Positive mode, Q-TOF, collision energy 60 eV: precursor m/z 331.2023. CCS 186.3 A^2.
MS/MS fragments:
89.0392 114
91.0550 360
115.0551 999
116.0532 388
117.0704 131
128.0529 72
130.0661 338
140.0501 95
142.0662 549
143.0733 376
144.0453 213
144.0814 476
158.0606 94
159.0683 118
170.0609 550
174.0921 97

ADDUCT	[M+H]+
FORMULA	C19H26N2O3
GROUPS	amide; methoxy; benzene ring; indole
SMILES	COCCn1c(C(=O)NC2CC(C)OC(C)C2)cc2ccccc21
